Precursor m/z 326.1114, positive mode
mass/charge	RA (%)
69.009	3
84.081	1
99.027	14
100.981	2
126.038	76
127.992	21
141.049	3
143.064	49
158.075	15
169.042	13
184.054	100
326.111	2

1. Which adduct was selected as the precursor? [M+H]+
2. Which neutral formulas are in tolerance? C13H25ClNO2PS (+2.8 ppm), C13H19N5OS2 (+3.1 ppm), C8H11F4N9O (+5.7 ppm), C15H20ClN3OS (+7.9 ppm); 61 CHNOPSFCl formulas within 10 ppm
3. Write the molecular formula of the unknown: C13H19N5OS2
4. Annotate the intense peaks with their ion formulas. 184.054 C7H10N3OS+, 143.064 C6H11N2S+, 126.038 C6H8NS+
5. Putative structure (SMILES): CCc1cnc(CNC(=O)Nc2nnc(C(C)(C)C)s2)s1
6. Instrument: Bruker timsTOF Pro 2
7. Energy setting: stepped 20/40/60 eV
8. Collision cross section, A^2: 181.7
